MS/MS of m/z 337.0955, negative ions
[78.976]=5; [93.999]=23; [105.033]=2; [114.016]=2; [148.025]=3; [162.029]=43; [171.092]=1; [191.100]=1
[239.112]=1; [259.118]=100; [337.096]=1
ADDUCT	[M-H]-
CANDIDATE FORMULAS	C12H17F3N4O2S (+1.0 ppm), C14H23FO4S2 (+1.8 ppm), C11H23N4O2PS2 (+8.2 ppm); 83 CHNOPSFCl formulas within 10 ppm
FORMULA	C12H17F3N4O2S
SMILES	CS(=O)(=O)NC1CCCC1CNc1ccc(C(F)(F)F)nn1
INSTRUMENT	Bruker timsTOF Pro 2
COLLISION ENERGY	40 eV
CCS	172.4
